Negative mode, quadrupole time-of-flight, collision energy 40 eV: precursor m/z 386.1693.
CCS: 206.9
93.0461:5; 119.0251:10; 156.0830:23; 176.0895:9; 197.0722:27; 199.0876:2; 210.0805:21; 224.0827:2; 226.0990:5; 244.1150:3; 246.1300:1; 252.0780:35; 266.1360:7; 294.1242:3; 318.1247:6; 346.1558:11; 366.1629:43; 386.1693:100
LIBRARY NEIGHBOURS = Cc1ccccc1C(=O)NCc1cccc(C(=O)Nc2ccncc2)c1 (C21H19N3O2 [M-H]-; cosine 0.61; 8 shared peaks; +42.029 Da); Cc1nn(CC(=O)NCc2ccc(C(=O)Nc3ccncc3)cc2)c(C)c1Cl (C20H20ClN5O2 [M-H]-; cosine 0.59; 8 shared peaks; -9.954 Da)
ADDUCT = [M-H]-
FORMULA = C21H23F2N3O2
FRAGMENTS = 366.1629 C21H21FN3O2-, 252.0780 C14H10N3O2-, 197.0722 C12H9N2O-
SMILES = CC1(C(=O)NCc2ccc(C(=O)Nc3ccncc3)cc2)CCC(F)(F)CC1
NAME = 4-{[(4,4-difluoro-1-methylcyclohexyl)formamido]methyl}-N-(pyridin-4-yl)benzamide
